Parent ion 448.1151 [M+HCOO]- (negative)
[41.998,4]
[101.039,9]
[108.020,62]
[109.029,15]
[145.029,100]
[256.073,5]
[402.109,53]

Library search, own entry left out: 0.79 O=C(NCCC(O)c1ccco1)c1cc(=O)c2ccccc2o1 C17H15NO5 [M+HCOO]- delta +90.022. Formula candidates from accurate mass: C22H17N3O5 (+0.2 ppm), C14H18F5N3O5 (+0.6 ppm), C12H24ClFN5O5P (-4.6 ppm); 84 CHNOPSFCl formulas within 5 ppm. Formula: C22H17N3O5. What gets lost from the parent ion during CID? CH2O2 (formic acid from the adduct) to 402.109. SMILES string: O=C(Nc1cnn(CC2COc3ccccc3O2)c1)c1cc(=O)c2ccccc2o1. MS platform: Orbitrap ID-X, MSn scans merged into one pseudo-MS2. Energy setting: stepped or merged NCE 20/30/40/60.
